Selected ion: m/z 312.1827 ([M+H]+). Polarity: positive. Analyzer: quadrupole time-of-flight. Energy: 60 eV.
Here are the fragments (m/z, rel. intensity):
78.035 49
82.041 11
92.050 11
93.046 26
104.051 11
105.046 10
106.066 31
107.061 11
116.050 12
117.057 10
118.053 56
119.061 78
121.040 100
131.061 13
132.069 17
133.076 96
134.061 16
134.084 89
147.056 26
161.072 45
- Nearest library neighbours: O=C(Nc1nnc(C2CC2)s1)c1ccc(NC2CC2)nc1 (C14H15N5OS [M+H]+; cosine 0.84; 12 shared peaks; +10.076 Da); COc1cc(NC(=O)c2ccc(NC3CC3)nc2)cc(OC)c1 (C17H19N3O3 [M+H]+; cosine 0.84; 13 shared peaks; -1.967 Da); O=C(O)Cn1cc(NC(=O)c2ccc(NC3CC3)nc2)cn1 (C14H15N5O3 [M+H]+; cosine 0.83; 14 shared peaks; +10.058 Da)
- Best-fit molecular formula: C17H21N5O
- Any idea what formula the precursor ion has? C17H22N5O+
- Structure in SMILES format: CC(C1CC1)n1cc(NC(=O)c2ccc(NC3CC3)nc2)cn1
